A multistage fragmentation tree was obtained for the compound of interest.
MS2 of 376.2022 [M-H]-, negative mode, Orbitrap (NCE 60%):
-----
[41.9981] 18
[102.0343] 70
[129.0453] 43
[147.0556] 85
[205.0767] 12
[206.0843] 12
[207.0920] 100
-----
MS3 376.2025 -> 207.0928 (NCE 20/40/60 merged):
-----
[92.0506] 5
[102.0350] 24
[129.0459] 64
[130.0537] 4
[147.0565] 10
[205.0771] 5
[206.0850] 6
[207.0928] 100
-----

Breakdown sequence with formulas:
C23H26N3O2- -(C9H15NO2)-> C14H11N2-
Chemical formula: C23H27N3O2
What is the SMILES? O=C(NC1CCCCCC1CO)C(c1ccccc1)n1cnc2ccccc21
